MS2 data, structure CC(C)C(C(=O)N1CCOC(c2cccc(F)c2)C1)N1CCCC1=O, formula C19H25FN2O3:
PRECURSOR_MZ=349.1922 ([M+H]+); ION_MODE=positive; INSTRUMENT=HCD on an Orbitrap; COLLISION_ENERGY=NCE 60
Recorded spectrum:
major (above 30% of base peak): 140.107
moderate (5-30%): 98.060,86.060,72.080,69.033,55.054
